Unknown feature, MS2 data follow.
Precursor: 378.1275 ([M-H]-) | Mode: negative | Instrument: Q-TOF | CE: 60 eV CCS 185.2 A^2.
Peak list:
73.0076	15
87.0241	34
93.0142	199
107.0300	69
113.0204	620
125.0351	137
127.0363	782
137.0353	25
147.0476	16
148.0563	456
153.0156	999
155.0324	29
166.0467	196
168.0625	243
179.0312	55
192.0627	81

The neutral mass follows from [M-H]- as 378.1275 + 1.0073 = 379.1348 Da.
Entry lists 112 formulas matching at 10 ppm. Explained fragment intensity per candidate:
C13H25N5O4S2 -0.1 ppm, 100%
C11H19F2N9O2S -0.7 ppm, 100%
C18H19F2N3O4 +1.1 ppm, 100%
C15H20F3N3O5 -1.9 ppm, 100%
C14H18FN9OS +2.3 ppm, 100%
Coverage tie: C18H19F2N3O4 and C13H25N5O4S2. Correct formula C18H19F2N3O4, mass error +1.1 ppm, RDBE 10.
MS2 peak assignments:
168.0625 C9H8F2N-, loss of C9H10N2O4
166.0467 C9H6F2N-, loss of C9H12N2O4
153.0156 C8H3F2O-, loss of C10H15N3O3
148.0563 C9H7FN-, loss of C9H11FN2O4
127.0363 C7H5F2-, loss of C11H13N3O4
113.0204 C6H3F2-, loss of C12H15N3O4
93.0142 C6H2F-, loss of C12H16FN3O4
Substructures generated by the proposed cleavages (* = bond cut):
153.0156 *OCC(*)c1cc(F)cc(F)c1
127.0363 *C(*)c1cc(F)cc(F)c1
113.0204 *c1cc(F)cc(F)c1
ID: Cc1[nH]c(=O)[nH]c(=O)c1CCC(=O)N1CCOCC1c1cc(F)cc(F)c1  FORMULA: C18H19F2N3O4
Caveat: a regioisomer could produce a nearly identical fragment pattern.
